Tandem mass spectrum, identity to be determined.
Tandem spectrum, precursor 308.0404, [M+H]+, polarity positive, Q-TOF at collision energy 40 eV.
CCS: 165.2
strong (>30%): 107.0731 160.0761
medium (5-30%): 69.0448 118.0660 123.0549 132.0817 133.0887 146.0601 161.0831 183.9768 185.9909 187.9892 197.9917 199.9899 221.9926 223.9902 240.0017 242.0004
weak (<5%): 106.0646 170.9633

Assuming [M+H]+, subtracting the adduct gives 308.0404 - 1.0073 = 307.0331 Da for the neutral.
The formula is C13H14BrN3O (+3.6 ppm, RDBE 8).
Assign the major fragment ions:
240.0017 C10H11BrNO+, loss of C3H4N2
161.0831 C10H11NO+, loss of C3H4BrN2
160.0761 C10H10NO+, loss of C3H5BrN2
133.0887 C9H11N+, loss of C4H4BrN2O
123.0549 C6H7N2O+, loss of C7H8BrN
107.0731 C7H9N+, loss of C6H6BrN2O
69.0448 C3H5N2+, loss of C10H10BrNO
Likely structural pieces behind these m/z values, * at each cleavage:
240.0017 *CCC(=O)Nc1ccc(Br)c(C)c1
161.0831 *CCC(=O)Nc1ccc(*)c(C)c1
160.0761 *CCC(=O)Nc1ccc(*)c(C)c1
123.0549 *C(=O)CCn1cccn1
The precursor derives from N-(4-bromo-3-methylphenyl)-3-(1H-pyrazol-1-yl)propanamide (C13H14BrN3O), SMILES Cc1cc(NC(=O)CCn2cccn2)ccc1Br.
